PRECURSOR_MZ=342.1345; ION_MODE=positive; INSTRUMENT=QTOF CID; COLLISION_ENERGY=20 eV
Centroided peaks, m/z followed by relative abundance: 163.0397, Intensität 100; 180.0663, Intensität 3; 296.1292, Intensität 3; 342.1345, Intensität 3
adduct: [M+H]+
formula: C19H19NO5
neutral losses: CH2O2 (formic acid (or H2O + CO)) to 296.1292
name: 2-[(2,3-dihydro-1,4-benzodioxin-5-yl)formamido]-2-(3,5-dimethylphenyl)acetic acid
smiles: Cc1cc(C)cc(C(NC(=O)c2cccc3c2OCCO3)C(=O)O)c1
